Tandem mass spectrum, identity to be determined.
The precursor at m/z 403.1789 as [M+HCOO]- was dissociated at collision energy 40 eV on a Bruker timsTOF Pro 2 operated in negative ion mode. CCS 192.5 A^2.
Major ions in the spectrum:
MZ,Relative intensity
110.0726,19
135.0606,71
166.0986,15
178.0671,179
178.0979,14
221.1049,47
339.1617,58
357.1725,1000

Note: [M+HCOO]- assumed; M = 403.1789 - 44.9982 = 358.1807 Da.
Accurate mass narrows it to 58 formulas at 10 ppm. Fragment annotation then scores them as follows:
C19H23FN4O2 +0.5 ppm, 100%
C12H23FN10S -1.4 ppm, 100%
C19H31FOS2 +1.8 ppm, 100%
C16H24F2N4O3 -2.7 ppm, 100%
Coverage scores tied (C19H23FN4O2, C12H23FN10S); formula set to C19H23FN4O2 (+0.5 ppm, RDBE 10).
Breaking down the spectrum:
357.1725 C19H22FN4O2-, loss of formic acid from the adduct (CH2O2)
339.1617 C19H20FN4O-, loss of CH4O3
221.1049 C10H13N4O2-, loss of C10H11FO2
178.0671 C10H9FNO-, loss of C10H15N3O3
135.0606 C9H8F-, loss of C11H16N4O4
Bond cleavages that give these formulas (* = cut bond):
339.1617 *C1CC(c2nncn2C)CC1CNC(=O)C1(c2ccc(F)cc2)CC1
221.1049 *C(=O)NCC1CC(c2nncn2C)CC1O
178.0671 *NC(=O)C1(c2ccc(F)cc2)CC1
135.0606 *C1(c2ccc(F)cc2)CC1
Hence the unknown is Cn1cnnc1C1CC(O)C(CNC(=O)C2(c3ccc(F)cc3)CC2)C1, corresponding to C19H23FN4O2.
